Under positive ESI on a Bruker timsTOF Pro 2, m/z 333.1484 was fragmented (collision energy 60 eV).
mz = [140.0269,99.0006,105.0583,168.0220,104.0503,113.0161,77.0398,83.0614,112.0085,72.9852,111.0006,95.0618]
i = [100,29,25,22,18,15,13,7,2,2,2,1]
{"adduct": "[M+H]+", "candidate_formulas": "C17H21ClN4O (+2.2 ppm), C15H20N6OS (-2.4 ppm), C16H21N4O2P (+2.7 ppm), C13H26ClFO6 (+2.8 ppm), C10H17F5N6O (+8.2 ppm); 58 CHNOPSFCl formulas within 10 ppm", "formula": "C17H21ClN4O", "precursor_ion": "C17H22ClN4O+", "smiles": "n1ccc(C2CCCCN2C(=O)c2cc(NC)ccc2Cl)n1C", "name": "4-chloro-N-methyl-3-[2-(1-methyl-1H-pyrazol-5-yl)piperidine-1-carbonyl]aniline"}
